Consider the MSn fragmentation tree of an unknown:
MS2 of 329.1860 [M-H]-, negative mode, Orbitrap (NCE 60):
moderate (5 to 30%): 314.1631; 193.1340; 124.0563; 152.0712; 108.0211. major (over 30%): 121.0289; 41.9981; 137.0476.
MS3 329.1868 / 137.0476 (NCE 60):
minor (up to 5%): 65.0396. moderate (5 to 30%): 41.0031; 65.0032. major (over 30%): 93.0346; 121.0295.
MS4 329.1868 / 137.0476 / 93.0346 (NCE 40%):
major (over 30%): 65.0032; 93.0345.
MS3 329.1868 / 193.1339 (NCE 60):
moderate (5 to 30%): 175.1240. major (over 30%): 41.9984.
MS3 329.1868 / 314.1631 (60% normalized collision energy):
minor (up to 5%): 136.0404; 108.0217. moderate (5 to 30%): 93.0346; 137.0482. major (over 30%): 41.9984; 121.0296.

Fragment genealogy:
C19H25N2O3-, minus C12H18NO gives C7H7NO2-, minus CH2NO gives C6H5O-
C19H25N2O3-, minus C8H8O2 gives C11H17N2O-
C19H25N2O3-, minus CH3 gives C18H22N2O3-
- Candidate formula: C19H26N2O3
- Structure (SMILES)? COc1ccc(CNC(=O)NC23CC4CC(CC(C4)C2)C3)cc1O
